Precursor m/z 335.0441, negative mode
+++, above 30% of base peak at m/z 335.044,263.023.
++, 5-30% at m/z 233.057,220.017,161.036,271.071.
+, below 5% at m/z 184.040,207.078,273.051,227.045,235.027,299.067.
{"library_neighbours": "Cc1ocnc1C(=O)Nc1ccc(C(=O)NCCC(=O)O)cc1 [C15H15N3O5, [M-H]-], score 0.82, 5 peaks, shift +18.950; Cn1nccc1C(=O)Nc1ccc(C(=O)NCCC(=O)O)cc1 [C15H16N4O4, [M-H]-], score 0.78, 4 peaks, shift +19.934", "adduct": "[M-H]-", "candidate_formulas": "C15H13ClN2O5 (+0.2 ppm), C10H15F3O7S (+6.9 ppm), C11H17ClN4O2S2 (+9.6 ppm); 113 CHNOPSFCl formulas within 10 ppm", "formula": "C15H13ClN2O5", "fragments": "271.071 C14H11N2O4-; 263.023 C12H8ClN2O3-; 233.057 C11H9N2O4-; 220.017 C11H7ClNO2-; 161.036 C8H5N2O2-", "groups": "carboxylic acid, amide, benzene ring, furan, aryl chloride", "smiles": "O=C(O)CCNC(=O)c1ccc(NC(=O)c2ccc(Cl)o2)cc1", "instrument": "Bruker timsTOF Pro 2", "collision_energy": "20 eV", "ccs": "197.3"}
